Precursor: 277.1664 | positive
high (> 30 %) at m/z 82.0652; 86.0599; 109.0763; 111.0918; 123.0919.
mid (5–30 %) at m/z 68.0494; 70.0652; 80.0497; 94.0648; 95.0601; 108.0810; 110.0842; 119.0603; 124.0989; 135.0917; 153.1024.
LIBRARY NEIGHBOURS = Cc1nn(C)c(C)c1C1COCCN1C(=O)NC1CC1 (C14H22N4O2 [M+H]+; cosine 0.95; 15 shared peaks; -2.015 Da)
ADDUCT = [M+H]+
FORMULA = C14H20N4O2
FRAGMENTS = 153.1024 C8H13N2O+; 124.0989 C7H12N2+; 123.0919 C7H11N2+; 111.0918 C6H11N2+; 109.0763 C6H9N2+; 94.0648 C6H8N+; 86.0599 C4H8NO+; 70.0652 C4H8N+
GROUPS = urea, morpholine, pyrazole, alkyne
NAME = N-(prop-2-yn-1-yl)-3-(1,3,5-trimethyl-1H-pyrazol-4-yl)morpholine-4-carboxamide
SMILES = C#CCNC(=O)N1CCOCC1c1c(C)nn(C)c1C
INSTRUMENT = Bruker timsTOF Pro 2
COLLISION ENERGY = 60 eV
CCS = 164.7
